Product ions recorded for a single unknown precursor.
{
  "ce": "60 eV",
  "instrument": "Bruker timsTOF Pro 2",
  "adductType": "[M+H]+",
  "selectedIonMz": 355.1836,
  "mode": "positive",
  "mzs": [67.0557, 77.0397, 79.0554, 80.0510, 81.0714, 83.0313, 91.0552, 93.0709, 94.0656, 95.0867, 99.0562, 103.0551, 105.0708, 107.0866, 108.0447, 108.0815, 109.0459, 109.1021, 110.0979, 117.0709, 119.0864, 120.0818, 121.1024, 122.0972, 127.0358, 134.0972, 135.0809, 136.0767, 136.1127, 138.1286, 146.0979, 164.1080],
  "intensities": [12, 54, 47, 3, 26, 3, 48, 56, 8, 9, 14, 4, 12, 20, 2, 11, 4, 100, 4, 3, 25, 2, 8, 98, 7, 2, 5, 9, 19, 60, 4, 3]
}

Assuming [M+H]+, subtracting the adduct gives 355.1836 - 1.0073 = 354.1763 Da for the neutral.
Of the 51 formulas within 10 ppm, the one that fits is C18H24F2N2O3 (+2.3 ppm, RDBE 7).
Fragment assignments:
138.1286 C9H16N+, loss of C9H9F2NO3
109.1021 C8H13+, loss of C10H12F2N2O3
99.0562 C4H7N2O+, loss of C14H18F2O2
81.0714 C6H9+, loss of C12H16F2N2O3
67.0557 C5H7+, loss of C13H18F2N2O3
Matched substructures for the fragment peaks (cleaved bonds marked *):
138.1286 *N1CCC2(*)CCCCC2C1
Result: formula C18H24F2N2O3, SMILES O=C(NCCOc1ccc(F)cc1F)N1CCC2(O)CCCCC2C1
